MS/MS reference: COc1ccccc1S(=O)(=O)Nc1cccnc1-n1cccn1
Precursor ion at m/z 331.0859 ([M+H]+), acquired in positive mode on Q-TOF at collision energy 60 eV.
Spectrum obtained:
mz:
77.039, 93.045, 106.053, 120.056, 132.056, 133.064, 144.056, 159.067
RA:
25, 28, 11, 65, 65, 93, 8, 100
ann:
C6H5+, C5H5N2+, -, -, -, -, C8H6N3+, C8H7N4+
Ion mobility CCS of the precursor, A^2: 166.7
